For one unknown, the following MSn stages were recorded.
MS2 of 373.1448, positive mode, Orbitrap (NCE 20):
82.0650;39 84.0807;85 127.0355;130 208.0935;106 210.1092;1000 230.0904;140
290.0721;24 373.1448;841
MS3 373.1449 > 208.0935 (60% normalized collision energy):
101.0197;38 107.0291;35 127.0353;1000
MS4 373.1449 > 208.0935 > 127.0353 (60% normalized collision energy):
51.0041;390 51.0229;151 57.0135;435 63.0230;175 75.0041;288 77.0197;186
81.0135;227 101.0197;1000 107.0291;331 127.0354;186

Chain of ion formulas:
C17H18F5N4+ -(C5H6F3N3)-> C12H12F2N+ -(C5H7N)-> C7H5F2+
Which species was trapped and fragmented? [M+H]+. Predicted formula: C17H17F5N4. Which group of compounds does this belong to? Organoheterocyclic compounds > Piperidines > Benzylpiperidines. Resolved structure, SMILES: c1(F)cc(CN2CCC(Nc3ccc(C(F)(F)F)nn3)CC2)ccc1F.
